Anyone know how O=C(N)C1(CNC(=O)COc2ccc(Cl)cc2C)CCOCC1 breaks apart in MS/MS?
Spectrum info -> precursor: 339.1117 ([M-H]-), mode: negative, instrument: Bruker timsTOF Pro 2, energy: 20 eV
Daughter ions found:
Dominant, >30%: 339.112 [C16H20ClN2O4-] 186.077 [C8H12NO4-] 141.012 [C7H6ClO-]
Intermediate, 5-30%: 321.101 [C16H18ClN2O3-] 128.072 [C6H10NO2-] 74.024 [C2H4NO2-]
Minor, <5%: 282.090 [C14H17ClNO3-] 281.106 [C14H18ClN2O2-]
